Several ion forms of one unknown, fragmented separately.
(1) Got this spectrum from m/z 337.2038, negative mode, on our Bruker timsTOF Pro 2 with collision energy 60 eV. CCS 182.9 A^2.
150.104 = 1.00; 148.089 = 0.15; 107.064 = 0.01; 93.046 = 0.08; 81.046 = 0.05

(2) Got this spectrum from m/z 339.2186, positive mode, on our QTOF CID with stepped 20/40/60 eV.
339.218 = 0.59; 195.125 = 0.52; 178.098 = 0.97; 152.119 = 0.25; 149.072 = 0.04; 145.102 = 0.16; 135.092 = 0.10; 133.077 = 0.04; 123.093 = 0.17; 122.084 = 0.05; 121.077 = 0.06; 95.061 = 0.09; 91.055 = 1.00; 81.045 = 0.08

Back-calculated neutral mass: 338.2111 from 337.2038 as [M-H]-, 338.2113 from 339.2186 as [M+H]+.
{"formula": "C20H26N4O", "fragments": "from the [M-H]- precursor, 150.104 C8H12N3-, 148.089 C8H10N3-, 93.046 C5H5N2-, 81.046 C4H5N2-", "smiles": "O=C(NC(c1ccccc1)C1CCC1)N1CCCC(c2ncc[nH]2)C1", "name": "N-[cyclobutyl(phenyl)methyl]-3-(1H-imidazol-2-yl)piperidine-1-carboxamide"}
